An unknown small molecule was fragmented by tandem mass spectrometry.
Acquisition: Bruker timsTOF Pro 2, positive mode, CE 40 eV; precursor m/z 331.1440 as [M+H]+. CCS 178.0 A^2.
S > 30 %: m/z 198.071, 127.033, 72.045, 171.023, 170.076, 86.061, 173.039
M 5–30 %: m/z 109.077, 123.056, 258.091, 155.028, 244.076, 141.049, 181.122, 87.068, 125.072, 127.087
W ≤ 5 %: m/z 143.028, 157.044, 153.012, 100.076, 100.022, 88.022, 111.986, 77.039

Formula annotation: C13H22N4O4S
Translate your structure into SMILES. Cc1nn(CC(=O)N(C)C)c(C)c1S(=O)(=O)N1CCOCC1
